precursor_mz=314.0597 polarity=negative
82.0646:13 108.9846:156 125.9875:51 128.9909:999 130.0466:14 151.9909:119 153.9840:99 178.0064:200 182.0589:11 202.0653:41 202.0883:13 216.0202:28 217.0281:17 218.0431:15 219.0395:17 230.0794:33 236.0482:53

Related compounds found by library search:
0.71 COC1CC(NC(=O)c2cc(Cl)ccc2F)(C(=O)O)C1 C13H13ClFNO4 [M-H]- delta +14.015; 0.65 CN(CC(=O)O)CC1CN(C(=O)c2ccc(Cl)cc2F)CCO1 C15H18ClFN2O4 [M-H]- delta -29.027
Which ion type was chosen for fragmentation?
[M-H]-
Molecular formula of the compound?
C14H15ClFNO4
Annotated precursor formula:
C14H14ClFNO4-
What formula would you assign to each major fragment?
236.0482 C12H11ClNO2-; 178.0064 C9H5ClNO-; 151.9909 C7H3ClNO-; 128.9909 C6H3ClF-; 108.9846 C6H2Cl-
Report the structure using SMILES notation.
COCC1(C(=O)O)CCCN1C(=O)c1ccc(Cl)cc1F
Instrument:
Bruker timsTOF Pro 2
CE:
40 eV
Collision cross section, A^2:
166.2
